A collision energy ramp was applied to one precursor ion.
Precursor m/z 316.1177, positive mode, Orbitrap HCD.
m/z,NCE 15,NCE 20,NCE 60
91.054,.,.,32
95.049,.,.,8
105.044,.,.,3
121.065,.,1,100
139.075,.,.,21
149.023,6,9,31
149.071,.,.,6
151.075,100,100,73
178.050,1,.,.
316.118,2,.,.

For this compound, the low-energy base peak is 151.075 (C9H11O2+) and the high-energy base peak is 121.065 (C8H9O+).
- Which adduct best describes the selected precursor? [M+H]+
- Fragmentation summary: 151.075 C9H11O2+, 149.023 C8H5O3+, 139.075 C8H11O2+, 121.065 C8H9O+, 91.054 C7H7+
- Elemental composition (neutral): C17H17NO5
- Canonical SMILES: COc1ccc(CNC(=O)c2ccc3c(c2)OCO3)c(OC)c1
